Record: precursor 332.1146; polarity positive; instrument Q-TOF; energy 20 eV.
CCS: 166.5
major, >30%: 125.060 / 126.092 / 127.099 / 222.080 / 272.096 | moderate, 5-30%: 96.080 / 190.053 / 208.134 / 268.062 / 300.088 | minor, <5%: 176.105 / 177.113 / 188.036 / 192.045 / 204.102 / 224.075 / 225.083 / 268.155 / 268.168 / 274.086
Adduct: [M+H]+
Neutral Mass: 331.1090
Precursor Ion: C14H22NO6S+
Fragments: 300.088 C13H18NO5S+; 272.096 C12H18NO4S+; 222.080 C8H16NO4S+; 190.053 C7H12NO3S+; 127.099 C7H13NO+; 126.092 C7H12NO+; 125.060 C7H9O2+; 96.080 C6H10N+
Neutral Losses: CH4O (methanol) to 300.088
Formula: C14H21NO6S
Rdbe: 5
Groups: ester, methoxy, sulfonamide, piperidine, furan
Smiles: COCC1(C(=O)OC)CCCCN1S(=O)(=O)c1ccc(C)o1
